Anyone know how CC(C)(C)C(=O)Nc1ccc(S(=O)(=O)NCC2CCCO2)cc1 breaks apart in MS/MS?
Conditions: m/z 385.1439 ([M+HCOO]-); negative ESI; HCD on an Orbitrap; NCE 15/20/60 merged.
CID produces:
339.1380 ... 100% = C16H23N2O4S-
176.1071 ... 34% = C11H14NO-
175.0993 ... 25%
122.0240 ... 12%
191.0941 ... 7%
181.9908 ... 7% = C7H4NO3S-
150.0187 ... 3%
178.0865 ... 2%
92.0499 ... 2% = C6H6N-
